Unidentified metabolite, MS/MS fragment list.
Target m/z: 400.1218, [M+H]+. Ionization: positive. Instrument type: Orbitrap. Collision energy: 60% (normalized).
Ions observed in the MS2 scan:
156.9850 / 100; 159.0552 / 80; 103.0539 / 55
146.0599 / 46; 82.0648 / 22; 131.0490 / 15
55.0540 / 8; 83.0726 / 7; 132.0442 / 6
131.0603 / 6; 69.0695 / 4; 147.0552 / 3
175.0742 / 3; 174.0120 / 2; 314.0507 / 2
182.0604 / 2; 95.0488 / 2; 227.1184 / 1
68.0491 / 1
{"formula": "C21H19ClFN3O2", "groups": "amide, benzene ring, aryl fluoride, aryl chloride", "smiles": "O=C(NCc1nn(C2CCCC2)c(=O)c2ccccc12)c1c(F)cccc1Cl"}
